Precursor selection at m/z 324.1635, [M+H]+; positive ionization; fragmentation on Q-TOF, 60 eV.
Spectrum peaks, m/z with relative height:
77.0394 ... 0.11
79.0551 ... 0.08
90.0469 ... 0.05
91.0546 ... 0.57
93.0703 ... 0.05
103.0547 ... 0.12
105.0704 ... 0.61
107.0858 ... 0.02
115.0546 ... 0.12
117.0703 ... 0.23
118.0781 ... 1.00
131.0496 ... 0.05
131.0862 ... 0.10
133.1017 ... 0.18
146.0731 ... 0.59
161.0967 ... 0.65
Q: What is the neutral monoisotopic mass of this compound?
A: 323.1555
Q: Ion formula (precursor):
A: C17H26NO3S+
Q: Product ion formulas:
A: 161.0967 C11H13O+; 146.0731 C10H10O+; 133.1017 C10H13+; 131.0862 C10H11+; 118.0781 C9H10+; 117.0703 C9H9+; 115.0546 C9H7+; 77.0394 C6H5+
Q: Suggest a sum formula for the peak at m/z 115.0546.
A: C9H7+
Q: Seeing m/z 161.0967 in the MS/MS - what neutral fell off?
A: C6H13NO2S
Q: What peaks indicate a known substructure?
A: 77.0394 = phenyl
Q: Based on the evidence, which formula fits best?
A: C17H25NO3S
Q: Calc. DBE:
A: 6
Q: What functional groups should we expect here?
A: amide; benzene ring
Q: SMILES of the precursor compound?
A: CC(C)(C)c1ccc(C(=O)NCC2(CS(C)(=O)=O)CC2)cc1
